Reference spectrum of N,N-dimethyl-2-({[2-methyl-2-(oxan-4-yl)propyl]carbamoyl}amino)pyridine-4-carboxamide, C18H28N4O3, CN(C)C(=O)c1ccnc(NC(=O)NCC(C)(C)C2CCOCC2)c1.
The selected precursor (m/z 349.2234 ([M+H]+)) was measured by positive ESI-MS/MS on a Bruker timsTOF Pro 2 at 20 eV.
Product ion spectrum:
141.1283/6 = C9H17O+,
158.1549/21 = C9H20NO+,
166.0985/60 = C8H12N3O+,
192.0773/32 = C9H10N3O2+,
349.2240/100 = C18H29N4O3+
Ion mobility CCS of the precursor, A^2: 197.3
